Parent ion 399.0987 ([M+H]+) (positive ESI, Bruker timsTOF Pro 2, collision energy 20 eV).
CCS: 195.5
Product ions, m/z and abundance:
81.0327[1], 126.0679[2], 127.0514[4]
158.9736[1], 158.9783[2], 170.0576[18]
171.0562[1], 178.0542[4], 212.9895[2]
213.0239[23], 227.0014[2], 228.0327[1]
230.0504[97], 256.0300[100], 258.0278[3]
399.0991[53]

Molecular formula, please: C17H20Cl2N4O3. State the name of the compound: 4-(2,6-dichlorophenyl)-N-[2-(2,5-dioxoimidazolidin-1-yl)ethyl]piperidine-1-carboxamide. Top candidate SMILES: O=C(NCCN1C(=O)CNC1=O)N1CCC(c2c(Cl)cccc2Cl)CC1.
